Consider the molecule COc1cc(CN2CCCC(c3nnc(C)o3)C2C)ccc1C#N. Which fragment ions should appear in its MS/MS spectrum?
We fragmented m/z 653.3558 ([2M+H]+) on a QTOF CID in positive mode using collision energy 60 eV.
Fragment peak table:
Peak,mz,Abundance,ion
1,124.090,12,
2,138.102,4,C7H12N3+
3,139.087,39,C7H11N2O+
4,139.110,6,
5,146.060,100,C9H8NO+
6,166.099,9,C8H12N3O+
7,203.117,7,C12H15N2O+
8,254.131,4,C15H16N3O+
9,270.123,30,C15H16N3O2+
10,285.171,14,C16H21N4O+
11,327.182,76,C18H23N4O2+
